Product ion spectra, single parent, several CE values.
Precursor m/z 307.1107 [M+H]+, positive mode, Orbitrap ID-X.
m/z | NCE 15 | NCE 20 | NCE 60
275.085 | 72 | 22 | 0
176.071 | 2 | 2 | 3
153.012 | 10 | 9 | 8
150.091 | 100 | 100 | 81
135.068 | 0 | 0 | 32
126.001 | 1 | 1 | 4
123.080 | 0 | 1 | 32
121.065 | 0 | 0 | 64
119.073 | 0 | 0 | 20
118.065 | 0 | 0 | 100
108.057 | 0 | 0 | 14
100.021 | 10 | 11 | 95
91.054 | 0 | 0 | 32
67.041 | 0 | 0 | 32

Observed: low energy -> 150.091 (C9H12NO+) base peak; high energy -> 118.065 (C8H8N+) base peak.
Deduce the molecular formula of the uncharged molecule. C15H18N2O3S. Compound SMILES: COc1cccc(C(CNC(=O)Nc2cccs2)OC)c1.
